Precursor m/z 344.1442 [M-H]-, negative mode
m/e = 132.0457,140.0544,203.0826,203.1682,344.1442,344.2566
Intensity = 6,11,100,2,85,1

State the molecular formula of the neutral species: C18H23N3O2S. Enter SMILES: CCNC(=O)c1ccc(NC(=O)c2cnc(C(C)(C)C)s2)c(C)c1. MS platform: Bruker timsTOF Pro 2. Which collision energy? 20 eV. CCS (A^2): 197.2.
